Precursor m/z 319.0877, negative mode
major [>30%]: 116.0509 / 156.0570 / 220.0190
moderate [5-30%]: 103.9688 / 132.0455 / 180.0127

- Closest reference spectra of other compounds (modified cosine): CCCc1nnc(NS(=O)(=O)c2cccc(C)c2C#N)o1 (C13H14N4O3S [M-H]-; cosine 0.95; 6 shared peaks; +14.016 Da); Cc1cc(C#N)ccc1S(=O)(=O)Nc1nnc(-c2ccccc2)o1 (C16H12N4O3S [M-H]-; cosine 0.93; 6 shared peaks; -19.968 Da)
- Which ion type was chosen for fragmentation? [M-H]-
- Which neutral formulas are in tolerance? C11H23ClFO5P (-1.8 ppm), C14H16N4O3S (+2.1 ppm), C9H23Cl2N4O2P (+4.4 ppm); 74 CHNOPSFCl formulas within 10 ppm
- So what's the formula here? C14H16N4O3S
- What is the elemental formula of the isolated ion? C14H15N4O3S-
- Formula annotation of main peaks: 220.0190 C9H6N3O2S-; 180.0127 C8H6NO2S-; 116.0509 C8H6N-
- What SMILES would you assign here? Cc1cccc(S(=O)(=O)Nc2nnc(CC(C)C)o2)c1C#N
- MS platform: Bruker timsTOF Pro 2
- Energy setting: 40 eV
- CCS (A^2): 174.8
